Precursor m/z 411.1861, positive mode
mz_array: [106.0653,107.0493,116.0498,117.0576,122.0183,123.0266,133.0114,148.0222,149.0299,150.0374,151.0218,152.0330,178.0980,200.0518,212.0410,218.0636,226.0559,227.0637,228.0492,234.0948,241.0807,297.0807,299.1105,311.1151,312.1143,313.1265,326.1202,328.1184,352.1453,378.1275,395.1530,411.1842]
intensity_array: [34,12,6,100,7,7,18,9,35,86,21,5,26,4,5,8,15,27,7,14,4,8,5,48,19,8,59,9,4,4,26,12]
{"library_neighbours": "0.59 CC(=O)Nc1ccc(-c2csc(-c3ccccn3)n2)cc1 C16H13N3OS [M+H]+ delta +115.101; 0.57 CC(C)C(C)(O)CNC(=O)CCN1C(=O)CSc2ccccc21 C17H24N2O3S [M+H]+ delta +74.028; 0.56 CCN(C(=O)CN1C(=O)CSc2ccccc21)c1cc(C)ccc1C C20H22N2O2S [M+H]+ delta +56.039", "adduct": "[M+H]+", "formula": "C22H26N4O2S", "rdbe": "12", "smiles": "CCc1c(CC)n[nH]c(=O)c1-c1nc(-c2ccc(NC(=O)C(C)(C)C)cc2)cs1", "instrument": "Bruker timsTOF Pro 2", "collision_energy": "60 eV", "ccs": "211.8"}
